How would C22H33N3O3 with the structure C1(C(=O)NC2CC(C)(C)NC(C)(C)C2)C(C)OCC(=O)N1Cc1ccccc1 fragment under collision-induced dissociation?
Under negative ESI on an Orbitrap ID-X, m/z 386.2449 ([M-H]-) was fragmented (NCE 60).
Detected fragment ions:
tall: 146.0969
medium: 41.9981 91.0548 59.0133 57.0342 144.0814
